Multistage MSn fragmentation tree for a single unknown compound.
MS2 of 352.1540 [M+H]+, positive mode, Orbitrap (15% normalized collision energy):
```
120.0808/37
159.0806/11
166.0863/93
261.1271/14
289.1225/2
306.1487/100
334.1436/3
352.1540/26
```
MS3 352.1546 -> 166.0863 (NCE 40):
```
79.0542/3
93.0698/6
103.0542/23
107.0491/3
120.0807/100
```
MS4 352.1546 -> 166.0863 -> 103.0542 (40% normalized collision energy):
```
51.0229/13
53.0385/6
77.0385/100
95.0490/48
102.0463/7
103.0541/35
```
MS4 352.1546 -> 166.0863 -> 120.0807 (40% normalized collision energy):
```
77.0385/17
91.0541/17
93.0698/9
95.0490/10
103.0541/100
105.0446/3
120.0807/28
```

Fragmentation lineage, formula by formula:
C21H22NO4+ -(C12H10O2)-> C9H12NO2+ -(CH5NO2)-> C8H7+
C21H22NO4+ -(C12H10O2)-> C9H12NO2+ -(CH2O2)-> C8H10N+
Which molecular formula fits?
C21H21NO4
Annotation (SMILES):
c1ccccc1CC(NC(=O)Cc1coc2cc(C)c(C)cc12)C(=O)O
